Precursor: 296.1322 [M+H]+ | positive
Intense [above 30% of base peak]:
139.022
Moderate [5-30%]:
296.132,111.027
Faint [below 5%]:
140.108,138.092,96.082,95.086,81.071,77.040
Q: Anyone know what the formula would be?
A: C15H21NO3S
Q: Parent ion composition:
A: C15H22NO3S+
Q: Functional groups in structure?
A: carboxylic acid, amide, piperidine, thiophene
Q: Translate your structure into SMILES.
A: Cc1scc(C(=O)N2CCCC(CCC(=O)O)C2)c1C
Q: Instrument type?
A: Bruker timsTOF Pro 2
Q: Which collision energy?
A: stepped 20/40/60 eV
Q: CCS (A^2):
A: 166.2
